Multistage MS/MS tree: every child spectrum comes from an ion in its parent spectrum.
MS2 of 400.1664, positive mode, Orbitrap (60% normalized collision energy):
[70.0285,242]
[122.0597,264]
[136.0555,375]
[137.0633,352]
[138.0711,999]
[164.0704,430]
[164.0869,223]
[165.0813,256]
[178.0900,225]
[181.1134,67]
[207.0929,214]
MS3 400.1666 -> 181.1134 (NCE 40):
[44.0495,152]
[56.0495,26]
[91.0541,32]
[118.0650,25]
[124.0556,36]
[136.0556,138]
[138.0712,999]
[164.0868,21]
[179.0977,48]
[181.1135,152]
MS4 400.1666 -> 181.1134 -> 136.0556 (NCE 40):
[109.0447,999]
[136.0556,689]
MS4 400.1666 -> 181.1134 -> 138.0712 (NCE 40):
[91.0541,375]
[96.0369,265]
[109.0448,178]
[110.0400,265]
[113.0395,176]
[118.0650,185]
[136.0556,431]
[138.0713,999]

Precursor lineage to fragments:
C21H23FN3O4+ -(C11H9NO4)-> C10H14FN2+ -(C2H7N)-> C8H7FN+
C21H23FN3O4+ -(C11H9NO4)-> C10H14FN2+ -(C2H5N)-> C8H9FN+
1. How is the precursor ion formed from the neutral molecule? [M+H]+
2. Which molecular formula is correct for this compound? C21H22FN3O4
3. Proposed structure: O1c2cc(NC(=O)C(=O)N3CCN(c4ccc(F)cc4)CC3)ccc2OC1(C)C
